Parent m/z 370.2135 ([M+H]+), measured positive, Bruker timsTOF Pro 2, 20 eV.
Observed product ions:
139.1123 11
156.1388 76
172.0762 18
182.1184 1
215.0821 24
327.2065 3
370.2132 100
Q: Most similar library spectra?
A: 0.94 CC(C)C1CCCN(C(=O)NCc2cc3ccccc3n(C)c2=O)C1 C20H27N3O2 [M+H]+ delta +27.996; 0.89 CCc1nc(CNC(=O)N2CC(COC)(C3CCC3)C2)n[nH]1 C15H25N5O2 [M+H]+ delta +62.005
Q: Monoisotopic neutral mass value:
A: 369.2052
Q: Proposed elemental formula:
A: C21H27N3O3
Q: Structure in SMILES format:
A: N(Cc1cc2ccccc2n(C)c1=O)C(=O)N1CC(C)(C)C1C1CCCO1
